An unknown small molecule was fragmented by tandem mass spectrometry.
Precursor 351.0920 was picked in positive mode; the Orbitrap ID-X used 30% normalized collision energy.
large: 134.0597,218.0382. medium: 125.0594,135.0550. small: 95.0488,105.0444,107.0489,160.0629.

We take [M+H]+, so the intact neutral weighs 351.0920 - 1.0073 = 350.0847 Da.
57 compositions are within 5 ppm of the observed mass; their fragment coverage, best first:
C15H15FN4O3S -0.5 ppm, 100%
C14H17ClF2N2O4 +0.7 ppm, 100%
C13H17F2N2O5P +1.2 ppm, 100%
C12H13F3N4O5 +2.6 ppm, 100%
C18H14N4O2S +2.8 ppm, 100%
Fragment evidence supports C18H14N4O2S and C12H13F3N4O5 equally; accepted formula C18H14N4O2S at +2.8 ppm with RDBE 14.
Fragment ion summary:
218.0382 C10H8N3OS+, loss of C8H7NO
134.0597 C8H8NO+, loss of C10H7N3OS
The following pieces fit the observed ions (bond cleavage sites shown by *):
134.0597 *NC(*)c1ccc(OC)cc1
In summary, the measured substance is COc1ccc(C2Nn3c(nnc3-c3cc4ccccc4o3)S2)cc1, of composition C18H14N4O2S.
